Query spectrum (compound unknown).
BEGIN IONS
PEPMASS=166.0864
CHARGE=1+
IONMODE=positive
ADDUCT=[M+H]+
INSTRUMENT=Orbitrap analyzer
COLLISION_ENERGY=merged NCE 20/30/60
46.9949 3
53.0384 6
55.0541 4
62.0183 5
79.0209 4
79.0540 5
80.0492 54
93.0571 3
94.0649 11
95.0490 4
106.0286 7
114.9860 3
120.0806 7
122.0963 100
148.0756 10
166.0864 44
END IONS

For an [M+H]+ ion, the uncharged species has mass 166.0864 - 1.0073 = 165.0791 Da.
Within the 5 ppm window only C9H11NO2 is returned (error +0.9 ppm, RDBE 5).
So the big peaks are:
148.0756 C9H10NO+, loss of water (H2O)
122.0963 C8H12N+, loss of carbon dioxide (CO2)
120.0806 C8H10N+, loss of formic acid (or H2O + CO) (CH2O2)
106.0286 C6H4NO+, loss of C3H8O
94.0649 C6H8N+, loss of C3H4O2
93.0571 C6H7N+, loss of C3H5O2
80.0492 C5H6N+, loss of C4H6O2
55.0541 C4H7+, loss of C5H5NO2
53.0384 C4H5+, loss of C5H7NO2
Compound: O=C(O)c1cc2n(c1)CCCC2; Formula: C9H11NO2
